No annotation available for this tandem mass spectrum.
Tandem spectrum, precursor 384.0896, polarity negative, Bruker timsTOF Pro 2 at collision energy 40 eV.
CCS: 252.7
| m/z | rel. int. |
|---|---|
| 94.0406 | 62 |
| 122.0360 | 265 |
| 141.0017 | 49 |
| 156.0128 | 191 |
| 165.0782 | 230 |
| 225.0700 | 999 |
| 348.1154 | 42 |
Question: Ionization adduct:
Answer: [M+Cl]-
Question: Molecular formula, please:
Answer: C15H19N5O3S
Question: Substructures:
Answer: amide; sulfonamide; benzene ring; piperazine
Question: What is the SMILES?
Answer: O=C(CCc1nnc[nH]1)N1CCN(S(=O)(=O)c2ccccc2)CC1
